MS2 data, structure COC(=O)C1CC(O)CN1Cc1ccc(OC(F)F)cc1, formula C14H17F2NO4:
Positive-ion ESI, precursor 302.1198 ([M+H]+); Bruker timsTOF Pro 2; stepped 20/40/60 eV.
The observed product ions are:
faint [≤ 5 %] | 144.066 [C6H10NO3+]
moderate [5–30 %] | 77.039 [C6H5+],302.121 [C14H18F2NO4+]
intense [> 30 %] | 107.050 [C7H7O+],157.047 [C8H7F2O+]
Collision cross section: 165.0
